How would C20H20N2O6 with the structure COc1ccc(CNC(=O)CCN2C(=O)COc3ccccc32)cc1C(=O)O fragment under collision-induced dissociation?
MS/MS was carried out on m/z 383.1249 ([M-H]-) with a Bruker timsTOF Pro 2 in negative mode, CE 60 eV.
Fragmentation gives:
High (30-100%): 98.0243 [C4H4NO2-] | Mid (5-30%): 106.0645 114.0583 [C5H8NO2-] 120.0467 [C7H6NO-] 124.0775 [C7H10NO-] 152.0723 [C8H10NO2-]
CCS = 192.1
